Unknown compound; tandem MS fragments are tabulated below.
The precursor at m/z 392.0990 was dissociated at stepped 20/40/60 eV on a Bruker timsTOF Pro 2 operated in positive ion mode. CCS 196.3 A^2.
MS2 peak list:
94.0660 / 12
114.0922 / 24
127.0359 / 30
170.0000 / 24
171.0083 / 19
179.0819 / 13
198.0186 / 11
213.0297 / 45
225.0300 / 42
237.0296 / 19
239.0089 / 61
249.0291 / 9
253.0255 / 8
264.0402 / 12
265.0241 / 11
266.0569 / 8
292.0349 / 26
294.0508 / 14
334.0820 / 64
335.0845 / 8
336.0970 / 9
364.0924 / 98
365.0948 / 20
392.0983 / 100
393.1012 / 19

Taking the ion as [M+H]+, the neutral mass is 392.0990 - 1.0073 = 391.0917 Da.
160 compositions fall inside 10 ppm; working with C17H15F2N5O2S (+0.7 ppm; RDBE 12).
Subformula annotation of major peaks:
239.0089 C10H5F2N2OS+, loss of C7H11N3O
213.0297 C9H7F2N2S+, loss of C8H9N3O2
198.0186 C9H6F2NS+, loss of C8H10N4O2
Portions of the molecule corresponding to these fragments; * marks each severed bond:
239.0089 *C(=O)Nc1nc(-c2ccc(F)c(F)c2)cs1
213.0297 *Nc1nc(-c2ccc(F)c(F)c2)cs1
198.0186 *c1nc(-c2ccc(F)c(F)c2)cs1
Record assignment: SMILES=O1CC(C)(Cn2cc(C(=O)Nc3nc(-c4ccc(F)c(F)c4)cs3)nn2)C1; formula=C17H15F2N5O2S
